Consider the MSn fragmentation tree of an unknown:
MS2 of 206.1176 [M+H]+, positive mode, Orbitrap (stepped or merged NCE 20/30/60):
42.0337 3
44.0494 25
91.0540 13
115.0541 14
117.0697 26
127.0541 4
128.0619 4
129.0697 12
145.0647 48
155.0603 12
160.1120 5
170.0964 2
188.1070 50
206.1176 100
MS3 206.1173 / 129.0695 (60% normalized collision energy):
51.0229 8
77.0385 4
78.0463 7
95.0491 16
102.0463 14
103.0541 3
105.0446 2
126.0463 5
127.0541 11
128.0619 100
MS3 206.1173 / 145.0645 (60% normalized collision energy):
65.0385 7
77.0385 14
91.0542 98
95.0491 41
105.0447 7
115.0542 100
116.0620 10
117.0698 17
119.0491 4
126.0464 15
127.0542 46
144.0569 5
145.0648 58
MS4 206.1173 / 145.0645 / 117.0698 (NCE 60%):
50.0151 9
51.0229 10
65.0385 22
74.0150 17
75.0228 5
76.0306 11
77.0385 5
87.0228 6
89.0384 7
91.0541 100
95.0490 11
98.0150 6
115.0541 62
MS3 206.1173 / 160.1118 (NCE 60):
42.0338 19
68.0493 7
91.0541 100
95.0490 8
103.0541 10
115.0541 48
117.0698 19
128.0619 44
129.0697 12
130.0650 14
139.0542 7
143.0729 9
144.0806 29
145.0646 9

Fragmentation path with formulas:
C12H16NO2+, minus C2H7NO2 gives C10H9+
C12H16NO2+, minus C2H7NO gives C10H9O+, minus CO gives C9H9+
C12H16NO2+, minus CH2O2 gives C11H14N+
1. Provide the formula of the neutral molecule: C12H15NO2
2. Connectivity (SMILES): CN1CC(C(=O)O)C(c2ccccc2)C1
